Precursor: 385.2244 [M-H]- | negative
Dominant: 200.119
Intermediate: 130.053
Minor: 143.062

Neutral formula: C21H30N4O3
From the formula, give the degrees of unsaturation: 9
Key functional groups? methoxy, aniline nitrogen, urea, benzene ring, indole, piperazine
Suggested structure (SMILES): COCC(NC(=O)N1CCN(c2cccc3[nH]ccc23)CC1)C1CCOCC1
MS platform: Bruker timsTOF Pro 2
Collision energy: 40 eV
CCS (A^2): 207.6
